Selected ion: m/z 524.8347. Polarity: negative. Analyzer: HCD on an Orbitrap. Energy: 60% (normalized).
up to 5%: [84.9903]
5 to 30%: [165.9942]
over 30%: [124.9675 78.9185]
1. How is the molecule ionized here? [M-H]-
2. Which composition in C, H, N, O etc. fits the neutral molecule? C13H6Br2F6N2O2S
3. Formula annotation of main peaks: 165.9942 C5H3F3NS-, 84.9903 CF3O-, 78.9185 Br-
4. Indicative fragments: 78.9185 = bromide
5. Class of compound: Thiazoles
6. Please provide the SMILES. Cc1nc(C(F)(F)F)c(C(=O)Nc2c(Br)cc(OC(F)(F)F)cc2Br)s1
7. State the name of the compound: Thifluzamide
